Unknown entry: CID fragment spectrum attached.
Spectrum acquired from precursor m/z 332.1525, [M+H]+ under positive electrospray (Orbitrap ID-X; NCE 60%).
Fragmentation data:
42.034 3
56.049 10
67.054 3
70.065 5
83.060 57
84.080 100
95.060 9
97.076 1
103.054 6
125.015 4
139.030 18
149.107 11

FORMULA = C18H22ClN3O
SMILES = Cn1nccc1C1CCCCN1C(=O)CCc1cccc(Cl)c1
